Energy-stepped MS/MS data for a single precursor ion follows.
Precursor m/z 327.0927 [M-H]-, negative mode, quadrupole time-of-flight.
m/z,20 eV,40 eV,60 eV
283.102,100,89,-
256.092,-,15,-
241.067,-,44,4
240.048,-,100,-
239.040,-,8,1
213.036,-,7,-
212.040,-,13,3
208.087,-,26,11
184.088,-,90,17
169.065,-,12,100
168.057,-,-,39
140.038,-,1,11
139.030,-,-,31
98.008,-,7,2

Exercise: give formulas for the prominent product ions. 283.102 C15H15N4S-; 184.088 C11H10N3-; 168.057 C10H6N3-; 140.038 C9H4N2-; 139.030 C9H3N2-
Give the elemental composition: C16H16N4O2S
Deduced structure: Cc1cnc(C=Cc2cc(C(=O)O)c3cnn(C(C)C)c3n2)s1
Annotated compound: 6-[2-(5-methyl-1,3-thiazol-2-yl)ethenyl]-1-(propan-2-yl)-1H-pyrazolo[3,4-b]pyridine-4-carboxylic acid
